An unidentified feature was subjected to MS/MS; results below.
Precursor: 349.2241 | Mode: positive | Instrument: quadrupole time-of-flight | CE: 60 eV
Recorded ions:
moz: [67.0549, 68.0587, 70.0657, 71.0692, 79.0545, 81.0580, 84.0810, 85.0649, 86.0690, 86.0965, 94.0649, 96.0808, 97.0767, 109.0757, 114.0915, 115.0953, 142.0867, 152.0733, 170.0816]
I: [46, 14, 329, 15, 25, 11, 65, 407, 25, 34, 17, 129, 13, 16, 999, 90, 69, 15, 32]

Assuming [M+H]+, subtracting the adduct gives 349.2241 - 1.0073 = 348.2168 Da for the neutral.
Candidates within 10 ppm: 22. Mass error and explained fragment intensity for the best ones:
C11H28N10OS 0.0 ppm, 94%
C15H29FN4O4 -1.3 ppm, 94%
C18H28N4O3 +2.0 ppm, 93%
C16H33N2O4P -2.8 ppm, 94%
Tie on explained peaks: C18H28N4O3 vs C11H28N10OS. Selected C18H28N4O3 at +2.0 ppm, RDBE 7.
Sub-formulas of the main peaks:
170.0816 C8H12NO3+, loss of C10H17N3
142.0867 C7H12NO2+, loss of C11H17N3O
114.0915 C6H12NO+, loss of C12H17N3O2
96.0808 C6H10N+, loss of C12H19N3O3
86.0965 C5H12N+, loss of C13H17N3O3
85.0649 C5H9O+, loss of C13H20N4O2
84.0810 C5H10N+, loss of C13H19N3O3; tetrahydropyridinium (piperidine type)
70.0657 C4H8N+, loss of C14H21N3O3
67.0549 C5H7+, loss of C13H22N4O3
Our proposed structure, CCn1nccc1C1CCN(C(=O)CN2CCCCC(O)C2=O)CC1, matches the formula C18H28N4O3.
